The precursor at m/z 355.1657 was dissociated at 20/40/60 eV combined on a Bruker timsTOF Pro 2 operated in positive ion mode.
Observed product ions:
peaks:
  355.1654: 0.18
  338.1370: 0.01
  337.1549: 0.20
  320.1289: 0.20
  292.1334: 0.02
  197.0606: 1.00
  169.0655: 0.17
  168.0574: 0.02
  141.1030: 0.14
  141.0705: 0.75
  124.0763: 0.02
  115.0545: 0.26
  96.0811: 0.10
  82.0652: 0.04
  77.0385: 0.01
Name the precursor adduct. [M+H]+. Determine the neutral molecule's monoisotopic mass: 354.1580. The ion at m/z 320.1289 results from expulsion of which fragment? H5NO. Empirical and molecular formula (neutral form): C20H22N2O4. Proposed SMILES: NC(=O)CC1(O)CCCN(C(=O)c2cccc(Oc3ccccc3)c2)C1.
